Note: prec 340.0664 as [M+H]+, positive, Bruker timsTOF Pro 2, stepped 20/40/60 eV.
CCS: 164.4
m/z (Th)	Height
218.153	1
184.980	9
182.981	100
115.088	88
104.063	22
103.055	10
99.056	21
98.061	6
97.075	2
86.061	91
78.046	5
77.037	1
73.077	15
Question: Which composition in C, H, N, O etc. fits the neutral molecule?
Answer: C14H18BrN3O2
Question: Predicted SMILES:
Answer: Cc1ccc(Br)c(CNC(=O)N2CCNC(=O)CC2)c1
